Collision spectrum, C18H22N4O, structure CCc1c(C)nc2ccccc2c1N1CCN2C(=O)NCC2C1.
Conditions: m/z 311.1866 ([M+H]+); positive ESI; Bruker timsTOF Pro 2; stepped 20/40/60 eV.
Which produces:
157.0885;10,172.1098;11,183.0921;21,184.1019;6,185.1095;7,197.1073;5,199.1233;13,311.1880;100
